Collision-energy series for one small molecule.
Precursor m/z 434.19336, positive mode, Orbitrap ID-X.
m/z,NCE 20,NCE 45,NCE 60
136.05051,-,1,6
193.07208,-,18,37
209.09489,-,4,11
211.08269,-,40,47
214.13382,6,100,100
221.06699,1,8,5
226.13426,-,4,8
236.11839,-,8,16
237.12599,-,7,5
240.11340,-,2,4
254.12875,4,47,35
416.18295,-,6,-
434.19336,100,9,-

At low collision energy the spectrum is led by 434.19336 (C22H24N7O3+); at high energy, 214.13382 (C13H16N3+) takes over.
Q: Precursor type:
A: [M+H]+
Q: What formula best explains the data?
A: C22H23N7O3
Q: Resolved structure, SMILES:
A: C1CCc2nc(-c3ccccc3NC(=O)Cn3cnc4c3c(=O)n(C)c(=O)n4C)cn2C1
